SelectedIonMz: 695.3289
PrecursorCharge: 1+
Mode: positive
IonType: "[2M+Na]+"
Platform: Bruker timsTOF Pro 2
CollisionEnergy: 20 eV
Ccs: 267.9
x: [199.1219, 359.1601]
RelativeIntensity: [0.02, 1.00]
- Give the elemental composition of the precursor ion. C36H40N12NaO2+
- Which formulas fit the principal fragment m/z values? 359.1601 C18H20N6NaO+
- Formula: C18H20N6O
- What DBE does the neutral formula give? 12
- Groups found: tertiary amine, urea, benzene ring, pyridine, pyrrolidine
- 2D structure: CN1CCC(NC(=O)Nc2nc3ccccn3n2)C1c1ccccc1
